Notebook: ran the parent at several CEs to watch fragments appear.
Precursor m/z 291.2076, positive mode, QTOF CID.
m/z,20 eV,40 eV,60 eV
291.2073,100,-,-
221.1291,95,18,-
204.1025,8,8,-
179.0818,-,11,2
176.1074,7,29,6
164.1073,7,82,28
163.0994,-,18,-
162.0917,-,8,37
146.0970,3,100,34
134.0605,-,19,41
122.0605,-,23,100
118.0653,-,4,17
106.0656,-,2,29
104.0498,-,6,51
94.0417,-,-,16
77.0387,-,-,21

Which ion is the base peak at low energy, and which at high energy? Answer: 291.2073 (C17H27N2O2+) and 122.0605 (C7H8NO+), respectively.
{"adduct": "[M+H]+", "fragments": "221.1291 C12H17N2O2+, 179.0818 C9H11N2O2+, 176.1074 C11H14NO+, 164.1073 C10H14NO+, 163.0994 C10H13NO+, 162.0917 C10H12NO+, 146.0970 C10H12N+, 134.0605 C8H8NO+", "formula": "C17H26N2O2", "smiles": "CCC(C)(C)NC(=O)COc1cccc(N2CCCC2)c1"}
